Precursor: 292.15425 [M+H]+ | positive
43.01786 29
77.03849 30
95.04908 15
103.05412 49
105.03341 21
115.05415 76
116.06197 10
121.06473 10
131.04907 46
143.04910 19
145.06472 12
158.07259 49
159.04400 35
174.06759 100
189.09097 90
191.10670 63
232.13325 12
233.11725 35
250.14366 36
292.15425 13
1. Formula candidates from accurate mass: C16H21NO4 (-0.3 ppm), C11H22ClN5O2 (+2.6 ppm), C11H21F4NO3 (+4.2 ppm), C17H22FNS (+4.4 ppm); 10 CHNOPSFCl formulas within 5 ppm
2. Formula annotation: C16H21NO4
3. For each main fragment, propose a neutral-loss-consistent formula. 189.09097 C12H13O2+; 174.06759 C11H10O2+; 115.05415 C9H7+
4. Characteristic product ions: 77.03849 = phenyl
5. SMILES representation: COc1ccc(OC)c2c1CCC(NC(C)=O)(C(C)=O)C2
6. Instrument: Orbitrap ID-X, MSn scans merged into one pseudo-MS2
7. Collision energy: NCE 20/30/40/60 merged
